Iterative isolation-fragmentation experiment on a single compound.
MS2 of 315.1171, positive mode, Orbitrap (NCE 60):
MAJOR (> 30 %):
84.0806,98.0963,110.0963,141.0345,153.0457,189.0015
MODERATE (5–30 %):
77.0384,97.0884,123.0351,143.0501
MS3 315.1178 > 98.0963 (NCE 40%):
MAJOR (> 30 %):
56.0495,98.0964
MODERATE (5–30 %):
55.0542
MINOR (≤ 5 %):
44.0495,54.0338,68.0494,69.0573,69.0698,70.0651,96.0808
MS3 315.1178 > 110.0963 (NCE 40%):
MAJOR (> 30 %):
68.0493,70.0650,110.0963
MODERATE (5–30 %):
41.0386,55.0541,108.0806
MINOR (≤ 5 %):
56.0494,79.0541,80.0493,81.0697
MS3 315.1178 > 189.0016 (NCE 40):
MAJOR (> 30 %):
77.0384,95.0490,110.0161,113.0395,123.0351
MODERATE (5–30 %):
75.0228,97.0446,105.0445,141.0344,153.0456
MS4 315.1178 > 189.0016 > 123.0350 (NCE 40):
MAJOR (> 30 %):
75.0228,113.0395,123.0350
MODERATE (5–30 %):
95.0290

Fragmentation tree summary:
C14H20FN2O3S+ -(C8H8FNO3S)-> C6H12N+
C14H20FN2O3S+ -(C7H8FNO3S)-> C7H12N+
C14H20FN2O3S+ -(C7H14N2)-> C7H6FO3S+
- Adduct: [M+H]+
- What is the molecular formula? C14H19FN2O3S
- In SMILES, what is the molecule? COc1ccc(S(=O)(=O)N2CC(N3CCCC3)C2)cc1F
